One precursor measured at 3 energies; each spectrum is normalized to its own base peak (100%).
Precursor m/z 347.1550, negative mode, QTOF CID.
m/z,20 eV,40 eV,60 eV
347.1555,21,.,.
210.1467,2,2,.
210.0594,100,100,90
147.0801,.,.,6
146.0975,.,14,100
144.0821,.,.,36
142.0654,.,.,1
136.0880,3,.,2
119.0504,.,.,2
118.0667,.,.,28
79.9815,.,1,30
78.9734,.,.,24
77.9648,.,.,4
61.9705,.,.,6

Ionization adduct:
[M-H]-
Chemical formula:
C17H24N4O2S
Annotated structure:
Cc1nnc(C(NS(=O)(=O)c2ccc3c(c2)CCCC3)C(C)C)[nH]1
